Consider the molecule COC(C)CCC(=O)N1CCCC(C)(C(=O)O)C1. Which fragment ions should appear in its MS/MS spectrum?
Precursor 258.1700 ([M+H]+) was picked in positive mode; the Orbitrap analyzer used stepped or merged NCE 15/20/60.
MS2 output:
strong (>30%): 98.0960 [C6H12N+] 226.1438 [C12H20NO3+] 258.1698 [C13H24NO4+]
medium (5-30%): 55.0540 [C4H7+] 70.0648 [C4H8N+] 115.0750 [C6H11O2+] 144.1016 [C7H14NO2+] 180.1382 [C11H18NO+]
weak (<5%): 73.0644 [C4H9O+] 126.0909 [C7H12NO+]
